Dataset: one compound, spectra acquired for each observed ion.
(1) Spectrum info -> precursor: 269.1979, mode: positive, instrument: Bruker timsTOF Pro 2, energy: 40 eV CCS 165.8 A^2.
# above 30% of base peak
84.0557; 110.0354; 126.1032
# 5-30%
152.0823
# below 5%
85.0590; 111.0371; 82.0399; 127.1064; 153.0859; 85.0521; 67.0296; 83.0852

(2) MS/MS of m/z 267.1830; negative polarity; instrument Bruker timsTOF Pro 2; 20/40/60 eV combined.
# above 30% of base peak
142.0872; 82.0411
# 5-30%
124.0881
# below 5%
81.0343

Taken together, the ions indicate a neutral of 268.1906 from 269.1979 as [M+H]+; 268.1903 from 267.1830 as [M-H]-.
Formula: C13H24N4O2
Fragments: from the [M+H]+ precursor, 152.0823 C7H10N3O+, 126.1032 C6H12N3+, 110.0354 C4H4N3O+, 84.0557 C3H6N3+
Smiles: CCCn1nccc1NC(=O)NC(CO)C(C)(C)C
